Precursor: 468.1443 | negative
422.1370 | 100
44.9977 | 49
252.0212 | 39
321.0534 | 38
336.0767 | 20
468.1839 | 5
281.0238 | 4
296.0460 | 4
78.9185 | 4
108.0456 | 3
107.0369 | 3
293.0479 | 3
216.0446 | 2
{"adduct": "[M+HCOO]-", "candidate_formulas": "C22H22ClN5O2 (-0.2 ppm), C15H27ClF4N3O2P (-1.1 ppm), C13H28Cl2FN5O5 (+2.2 ppm); 88 CHNOPSFCl formulas within 5 ppm", "formula": "C22H22ClN5O2", "fragments": "422.1370 C22H21ClN5O2-, 321.0534 C17H10ClN4O-, 108.0456 C6H6NO-", "neutral_losses": "CH2O2 (formic acid from the adduct) to 422.1370", "rdbe": "14", "class": "Benzodiazepines / 1,4-benzodiazepines", "smiles": "CCNC(=O)CC1N=C(c2ccc(Cl)cc2)c2cc(OC)ccc2-n2c(C)nnc21", "instrument": "Orbitrap ID-X, MSn scans merged into one pseudo-MS2", "collision_energy": "NCE 15/20/40/60 merged"}
